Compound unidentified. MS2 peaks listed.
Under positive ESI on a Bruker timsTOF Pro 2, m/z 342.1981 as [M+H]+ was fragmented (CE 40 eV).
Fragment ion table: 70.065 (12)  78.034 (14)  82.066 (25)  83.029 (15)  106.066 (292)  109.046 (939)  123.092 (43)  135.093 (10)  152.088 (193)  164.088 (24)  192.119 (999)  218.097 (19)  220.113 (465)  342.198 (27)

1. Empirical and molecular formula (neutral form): C20H24FN3O
2. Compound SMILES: CC(NC(=O)C1CCCN(Cc2cccc(F)c2)C1)c1ccccn1
3. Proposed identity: 1-[(3-fluorophenyl)methyl]-N-[1-(pyridin-2-yl)ethyl]piperidine-3-carboxamide
